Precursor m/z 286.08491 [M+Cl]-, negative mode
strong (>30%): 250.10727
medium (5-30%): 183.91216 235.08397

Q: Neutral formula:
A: C13H17NO4
Q: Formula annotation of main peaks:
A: 250.10727 C13H16NO4-; 235.08397 C12H13NO4-
Q: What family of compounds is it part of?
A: Benzene and substituted derivatives / Benzoic acids and derivatives
Q: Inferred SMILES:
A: C=CCc1cc(OC)c(O)c(C(=O)NCCO)c1
Q: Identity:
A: Alibendol
Q: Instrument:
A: Orbitrap ID-X
Q: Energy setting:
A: NCE 20
